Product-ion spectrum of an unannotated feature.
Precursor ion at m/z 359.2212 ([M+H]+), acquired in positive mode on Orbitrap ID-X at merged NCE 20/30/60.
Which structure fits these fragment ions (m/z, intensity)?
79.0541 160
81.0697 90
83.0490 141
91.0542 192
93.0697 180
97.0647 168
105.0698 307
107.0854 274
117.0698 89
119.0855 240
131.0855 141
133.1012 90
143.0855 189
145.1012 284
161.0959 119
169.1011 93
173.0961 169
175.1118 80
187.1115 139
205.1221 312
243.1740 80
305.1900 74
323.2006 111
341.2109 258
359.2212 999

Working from [M+H]+: M = 359.2212 - 1.0073 = 358.2139 Da.
My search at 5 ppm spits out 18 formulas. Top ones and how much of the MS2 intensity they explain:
C22H30O4 -1.4 ppm, 95%
C15H27FN6O3 +2.9 ppm, 74%
C15H30N6O2S -3.3 ppm, 81%
Going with C22H30O4 here - most fragments fit it, -1.4 ppm off, RDBE 8.
Diagnostic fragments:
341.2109 C22H29O3+, loss of water (H2O)
205.1221 C13H17O2+, loss of C9H14O2
145.1012 C11H13+, loss of C11H18O4
143.0855 C11H11+, loss of C11H20O4
119.0855 C9H11+, loss of C13H20O4
107.0854 C8H11+, loss of C14H20O4
105.0698 C8H9+, loss of C14H22O4
93.0697 C7H9+, loss of C15H22O4
91.0542 C7H7+, loss of C15H24O4
The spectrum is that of Canrenoic acid, C22H30O4, SMILES CC12CCC(=O)C=C1C=CC1C2CCC2(C)C1CCC2(O)CCC(=O)O.
What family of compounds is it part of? Lipids and lipid-like molecules > Steroids and steroid derivatives > Androstane steroids
